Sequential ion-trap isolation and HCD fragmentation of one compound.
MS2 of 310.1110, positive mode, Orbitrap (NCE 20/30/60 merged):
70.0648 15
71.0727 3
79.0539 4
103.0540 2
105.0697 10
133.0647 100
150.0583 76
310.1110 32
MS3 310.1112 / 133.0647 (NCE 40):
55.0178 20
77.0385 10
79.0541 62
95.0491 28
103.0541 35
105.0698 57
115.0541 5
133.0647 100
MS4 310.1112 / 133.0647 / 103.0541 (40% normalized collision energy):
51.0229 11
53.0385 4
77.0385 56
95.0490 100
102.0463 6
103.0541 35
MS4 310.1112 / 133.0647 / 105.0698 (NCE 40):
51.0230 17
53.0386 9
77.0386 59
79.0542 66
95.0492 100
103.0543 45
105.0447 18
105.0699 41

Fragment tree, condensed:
C15H20NO4S+, minus C6H11NO3S gives C9H9O+, minus CH2O gives C8H7+
C15H20NO4S+, minus C6H11NO3S gives C9H9O+, minus CO gives C8H9+
adduct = [M+H]+
formula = C15H19NO4S
smiles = CS(=O)(=O)C1CCN(C(=O)Cc2ccc3c(c2)CCO3)C1
